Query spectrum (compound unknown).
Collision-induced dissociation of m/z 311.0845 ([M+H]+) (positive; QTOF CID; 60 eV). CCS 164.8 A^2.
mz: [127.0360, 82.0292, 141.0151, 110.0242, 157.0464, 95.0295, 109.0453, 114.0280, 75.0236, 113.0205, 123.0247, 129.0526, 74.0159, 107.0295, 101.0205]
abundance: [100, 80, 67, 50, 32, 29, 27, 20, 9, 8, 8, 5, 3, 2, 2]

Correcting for [M+H]+, the parent compound comes out at 311.0845 - 1.0073 = 310.0772 Da.
Within 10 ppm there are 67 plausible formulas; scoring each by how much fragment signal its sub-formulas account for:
C11H13F3N2O5 -1.4 ppm, 100%
C14H12F2N2O4 +2.3 ppm, 100%
C10H11FN8OS +3.8 ppm, 100%
C9H13ClF2N6O2 +5.0 ppm, 100%
C12H9F3N6O -5.7 ppm, 100%
Both C14H12F2N2O4 and C11H13F3N2O5 account for the product ions equally. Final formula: C14H12F2N2O4 (+2.3 ppm, RDBE 9).
Fragment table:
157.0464 C8H7F2O+, loss of C6H6N2O3
141.0151 C7H3F2O+, loss of C7H10N2O3
127.0360 C7H5F2+, loss of C7H8N2O4
95.0295 C6H4F+, loss of C8H9FN2O4
82.0292 C4H4NO+, loss of C10H9F2NO3
Here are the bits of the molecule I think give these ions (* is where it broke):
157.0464 *C(=O)C(*)c1cc(F)ccc1F
127.0360 *C(*)c1cc(F)ccc1F
82.0292 *c1cc(C)no1
Pretty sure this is Cc1cc(C(=O)NC(C(=O)OC)c2cc(F)ccc2F)on1 - formula checks out as C14H12F2N2O4.
